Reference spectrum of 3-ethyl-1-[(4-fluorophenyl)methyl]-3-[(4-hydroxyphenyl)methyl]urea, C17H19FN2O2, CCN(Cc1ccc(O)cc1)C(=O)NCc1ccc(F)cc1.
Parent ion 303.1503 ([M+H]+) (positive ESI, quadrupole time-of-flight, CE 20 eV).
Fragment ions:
```
  107.049   100
  109.045   15
  126.071   2
  197.109   97
  209.110   7
  303.150   27
```
